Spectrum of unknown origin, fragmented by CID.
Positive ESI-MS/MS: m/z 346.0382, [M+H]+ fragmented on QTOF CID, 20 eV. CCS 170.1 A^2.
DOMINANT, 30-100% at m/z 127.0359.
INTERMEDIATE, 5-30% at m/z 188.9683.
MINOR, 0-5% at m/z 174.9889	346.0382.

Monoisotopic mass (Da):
345.0305
Which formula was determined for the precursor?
C14H14F2NO3S2+
Major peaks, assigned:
188.9683 C6H5O3S2+, 127.0359 C7H5F2+
Formula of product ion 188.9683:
C6H5O3S2+
Which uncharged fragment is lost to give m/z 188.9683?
C8H9F2N
Give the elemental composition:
C14H13F2NO3S2
Compute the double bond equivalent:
8
What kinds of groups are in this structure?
amide; sulfone; benzene ring; thiophene; aryl fluoride
Annotated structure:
CN(Cc1ccc(F)c(F)c1)C(=O)c1sccc1S(C)(=O)=O
